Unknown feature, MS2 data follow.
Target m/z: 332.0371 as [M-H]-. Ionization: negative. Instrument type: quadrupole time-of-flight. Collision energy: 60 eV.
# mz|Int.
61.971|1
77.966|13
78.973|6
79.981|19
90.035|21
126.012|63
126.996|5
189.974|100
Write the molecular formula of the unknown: C13H16ClNO5S
What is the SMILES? O=C(O)C1(CNS(=O)(=O)c2cccc(Cl)c2)CCOCC1
